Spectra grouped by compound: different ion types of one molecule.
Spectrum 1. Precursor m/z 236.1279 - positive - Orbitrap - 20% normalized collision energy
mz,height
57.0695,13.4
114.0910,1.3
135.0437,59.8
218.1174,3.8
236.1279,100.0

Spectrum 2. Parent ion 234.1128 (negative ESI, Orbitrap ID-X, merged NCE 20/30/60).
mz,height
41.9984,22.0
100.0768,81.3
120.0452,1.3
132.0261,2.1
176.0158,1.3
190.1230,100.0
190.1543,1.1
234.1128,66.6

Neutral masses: 235.1206 from 236.1279 as [M+H]+; 235.1201 from 234.1128 as [M-H]-.
Formula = C13H17NO3
Fragments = from the [M+H]+ precursor, 218.1174 C13H16NO2+; 135.0437 C8H7O2+; 57.0695 C4H9+
Name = 4-[(2,2-DIMETHYLPROPANAMIDO)METHYL]BENZOIC ACID
Smiles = CC(C)(C)C(=O)NCc1ccc(C(=O)O)cc1
